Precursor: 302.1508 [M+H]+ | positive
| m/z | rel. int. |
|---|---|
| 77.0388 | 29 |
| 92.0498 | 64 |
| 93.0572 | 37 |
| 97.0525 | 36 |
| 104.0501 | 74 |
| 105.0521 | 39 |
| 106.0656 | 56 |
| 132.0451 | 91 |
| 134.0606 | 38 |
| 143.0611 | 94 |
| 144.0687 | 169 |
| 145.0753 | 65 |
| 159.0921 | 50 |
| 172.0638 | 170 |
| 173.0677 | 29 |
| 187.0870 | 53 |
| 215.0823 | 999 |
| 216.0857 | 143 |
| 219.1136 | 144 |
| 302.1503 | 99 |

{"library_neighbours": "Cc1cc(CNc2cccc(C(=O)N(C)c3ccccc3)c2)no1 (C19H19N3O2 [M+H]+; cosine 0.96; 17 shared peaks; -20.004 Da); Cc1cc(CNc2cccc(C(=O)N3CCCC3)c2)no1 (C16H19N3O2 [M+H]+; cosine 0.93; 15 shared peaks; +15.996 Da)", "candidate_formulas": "C13H20FN3O4 (-0.9 ppm), C16H19N3O3 (+2.9 ppm), C10H21F2N3O5 (-4.7 ppm); 30 CHNOPSFCl formulas within 10 ppm", "formula": "C16H19N3O3", "fragments": "219.1136 C12H15N2O2+; 215.0823 C12H11N2O2+; 172.0638 C10H8N2O+; 144.0687 C9H8N2+; 143.0611 C9H7N2+; 132.0451 C8H6NO+; 104.0501 C7H6N+; 92.0498 C6H6N+", "groups": "amide, aniline nitrogen, benzene ring, morpholine", "name": "N-[(5-methyl-1,2-oxazol-3-yl)methyl]-3-(morpholine-4-carbonyl)aniline", "smiles": "Cc1cc(CNc2cccc(C(=O)N3CCOCC3)c2)no1", "instrument": "Bruker timsTOF Pro 2", "collision_energy": "20/40/60 eV combined", "ccs": "168.5"}
